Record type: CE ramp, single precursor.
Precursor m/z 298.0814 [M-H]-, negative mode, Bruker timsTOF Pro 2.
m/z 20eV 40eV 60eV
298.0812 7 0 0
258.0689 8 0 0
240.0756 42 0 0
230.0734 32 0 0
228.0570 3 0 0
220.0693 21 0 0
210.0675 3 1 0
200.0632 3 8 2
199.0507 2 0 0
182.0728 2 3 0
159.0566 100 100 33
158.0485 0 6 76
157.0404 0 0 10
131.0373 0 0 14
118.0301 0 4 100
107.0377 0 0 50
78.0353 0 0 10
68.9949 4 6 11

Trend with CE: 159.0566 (C9H7N2O-) dominant early, 118.0301 (C7H4NO-) dominant late.
{"fragments": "230.0734 C12H9FN3O-; 159.0566 C9H7N2O-; 158.0485 C9H6N2O-; 157.0404 C9H5N2O-; 131.0373 C8H5NO-; 118.0301 C7H4NO-; 68.9949 CF3-", "formula": "C13H12F3N3O2", "smiles": "O=C(COc1ccc(-n2cccn2)cc1)NCC(F)(F)F"}
